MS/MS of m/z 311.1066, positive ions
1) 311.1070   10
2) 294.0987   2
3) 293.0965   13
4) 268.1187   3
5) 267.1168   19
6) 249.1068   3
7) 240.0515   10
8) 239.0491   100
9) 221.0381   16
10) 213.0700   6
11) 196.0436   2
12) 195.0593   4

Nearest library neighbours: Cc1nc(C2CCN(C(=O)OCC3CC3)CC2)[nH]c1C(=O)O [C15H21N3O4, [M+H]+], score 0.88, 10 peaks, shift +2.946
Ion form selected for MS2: [M+H]+
Best-fit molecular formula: C14H18N2O4S
For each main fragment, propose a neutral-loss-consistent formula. 293.0965 C14H17N2O3S+, 267.1168 C13H19N2O2S+, 239.0491 C10H11N2O3S+, 221.0381 C10H9N2O2S+, 213.0700 C9H13N2O2S+, 195.0593 C9H11N2OS+
Deduced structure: O=C(O)c1csc(C2CCN(C(=O)OCC3CC3)CC2)n1
Compound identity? 2-{1-[(cyclopropylmethoxy)carbonyl]piperidin-4-yl}-1,3-thiazole-4-carboxylic acid
Which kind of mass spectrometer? Bruker timsTOF Pro 2
Which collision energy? 20 eV
Collision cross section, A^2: 163.8
